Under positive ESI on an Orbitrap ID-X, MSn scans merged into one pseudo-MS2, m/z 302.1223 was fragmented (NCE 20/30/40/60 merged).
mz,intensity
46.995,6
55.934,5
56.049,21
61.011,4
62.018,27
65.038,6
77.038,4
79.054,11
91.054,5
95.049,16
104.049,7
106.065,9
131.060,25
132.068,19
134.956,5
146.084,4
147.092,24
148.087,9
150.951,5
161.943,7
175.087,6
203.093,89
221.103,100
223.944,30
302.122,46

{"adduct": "[M+H]+", "candidate_formulas": "C12H14F3N5O (-0.1 ppm), C8H20ClN5O5 (-0.9 ppm), C11H25Cl2N3S (+1.3 ppm), C11H21F2NO4S (-3.0 ppm), C8H21FN5O2PS (+4.2 ppm); 17 CHNOPSFCl formulas within 5 ppm", "formula": "C12H14F3N5O", "smiles": "Cc1nn(C)c(C)c1-c1cc(C(=O)NCC(F)(F)F)[nH]n1"}
